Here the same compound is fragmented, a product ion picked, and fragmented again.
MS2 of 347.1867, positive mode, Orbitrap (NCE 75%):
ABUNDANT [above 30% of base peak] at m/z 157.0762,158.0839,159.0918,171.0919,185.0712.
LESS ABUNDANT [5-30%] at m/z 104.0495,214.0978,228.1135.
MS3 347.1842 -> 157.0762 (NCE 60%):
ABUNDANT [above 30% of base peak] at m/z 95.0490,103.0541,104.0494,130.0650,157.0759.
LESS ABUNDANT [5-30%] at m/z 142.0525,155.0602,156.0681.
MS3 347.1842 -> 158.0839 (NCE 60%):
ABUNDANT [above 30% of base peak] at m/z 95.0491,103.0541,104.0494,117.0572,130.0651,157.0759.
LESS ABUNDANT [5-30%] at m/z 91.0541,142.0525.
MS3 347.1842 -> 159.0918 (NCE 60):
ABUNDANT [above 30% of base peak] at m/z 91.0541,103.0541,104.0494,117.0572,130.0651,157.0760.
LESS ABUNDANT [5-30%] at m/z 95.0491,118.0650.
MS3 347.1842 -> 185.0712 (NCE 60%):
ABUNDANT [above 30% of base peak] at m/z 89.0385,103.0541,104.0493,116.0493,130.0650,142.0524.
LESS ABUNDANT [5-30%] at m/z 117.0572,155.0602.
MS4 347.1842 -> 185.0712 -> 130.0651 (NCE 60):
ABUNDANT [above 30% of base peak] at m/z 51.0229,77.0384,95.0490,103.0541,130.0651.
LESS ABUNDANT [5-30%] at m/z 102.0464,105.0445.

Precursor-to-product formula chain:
C21H23N4O+ -(C11H14N2O)-> C10H9N2+
C21H23N4O+ -(C11H13N2O)-> C10H10N2+
C21H23N4O+ -(C11H12N2O)-> C10H11N2+
C21H23N4O+ -(C10H14N2)-> C11H9N2O+ -(C2HNO)-> C9H8N+
Adduct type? [M+H]+
Which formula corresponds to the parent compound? C21H22N4O
In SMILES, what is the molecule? Cn1cc(-c2ccncc2)cc1C(=O)N1CCN(c2ccccc2)CC1
